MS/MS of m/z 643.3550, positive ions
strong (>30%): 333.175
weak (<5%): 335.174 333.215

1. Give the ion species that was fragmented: [2M+Na]+
2. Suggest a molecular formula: C15H26N4OS
3. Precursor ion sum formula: C30H52N8NaO2S2+
4. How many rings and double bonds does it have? 5
5. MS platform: Bruker timsTOF Pro 2
6. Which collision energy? stepped 20/40/60 eV
